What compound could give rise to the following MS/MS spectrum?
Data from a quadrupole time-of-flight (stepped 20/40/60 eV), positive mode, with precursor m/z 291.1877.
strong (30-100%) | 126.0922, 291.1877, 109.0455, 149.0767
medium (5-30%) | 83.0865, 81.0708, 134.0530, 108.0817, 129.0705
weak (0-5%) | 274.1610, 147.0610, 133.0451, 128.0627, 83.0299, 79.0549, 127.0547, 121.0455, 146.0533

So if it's [M+H]+, the molecule itself is 291.1877 - 1.0073 = 290.1804 Da.
A 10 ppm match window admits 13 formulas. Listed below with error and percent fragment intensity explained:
C14H24F2N2O2 -0.6 ppm, 44%
C17H23FN2O +3.4 ppm, 89%
C14H27FN2OS -8.2 ppm, 44%
On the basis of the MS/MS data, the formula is C17H23FN2O (+3.4 ppm; 7 rings and double bonds).
The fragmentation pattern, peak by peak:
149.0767 C10H10F+, loss of C7H14N2O
126.0922 C7H12NO+, loss of C10H12FN
109.0455 C7H6F+, loss of C10H18N2O; fluorobenzyl
83.0865 C6H11+, loss of C11H13FN2O
81.0708 C6H9+, loss of C11H15FN2O
Answer: 3-{[3-(4-fluorophenyl)cyclobutyl]amino}cyclohexane-1-carboxamide; C17H23FN2O; NC(=O)C1CCCC(NC2CC(c3ccc(F)cc3)C2)C1
